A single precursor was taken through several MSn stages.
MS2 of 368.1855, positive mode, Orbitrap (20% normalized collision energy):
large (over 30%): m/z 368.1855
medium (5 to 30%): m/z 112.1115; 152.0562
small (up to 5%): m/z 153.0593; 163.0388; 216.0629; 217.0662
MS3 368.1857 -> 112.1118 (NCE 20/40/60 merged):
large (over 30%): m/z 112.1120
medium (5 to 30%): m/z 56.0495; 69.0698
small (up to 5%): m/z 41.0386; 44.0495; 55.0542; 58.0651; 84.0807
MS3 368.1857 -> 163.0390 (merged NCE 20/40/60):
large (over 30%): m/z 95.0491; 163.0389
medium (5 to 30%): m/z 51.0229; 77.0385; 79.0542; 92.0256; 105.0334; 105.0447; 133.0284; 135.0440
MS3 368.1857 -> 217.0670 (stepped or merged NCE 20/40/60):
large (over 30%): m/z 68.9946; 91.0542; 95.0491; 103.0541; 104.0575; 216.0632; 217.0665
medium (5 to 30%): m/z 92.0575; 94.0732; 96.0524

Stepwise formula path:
C22H26NO4+ -(C15H12O4)-> C7H14N+
C22H26NO4+ -(C13H19NO)-> C9H7O3+
- Adduct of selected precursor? [M+H]+
- Formula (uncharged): C22H25NO4
- Molecular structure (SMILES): COC(=O)c1ccccc1C(=O)c1ccc(OCCN2CCCCC2)cc1
- Structure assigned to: Pitofenone
